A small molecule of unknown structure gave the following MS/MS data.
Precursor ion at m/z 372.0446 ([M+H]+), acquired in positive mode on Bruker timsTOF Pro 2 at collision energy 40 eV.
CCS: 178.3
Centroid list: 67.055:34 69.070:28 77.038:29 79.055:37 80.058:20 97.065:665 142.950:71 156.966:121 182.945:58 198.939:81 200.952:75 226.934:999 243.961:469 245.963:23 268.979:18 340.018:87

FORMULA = C15H18BrNO5
SMILES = COCC1(NC(=O)c2cc(Br)cc(C(=O)O)c2)CCOCC1
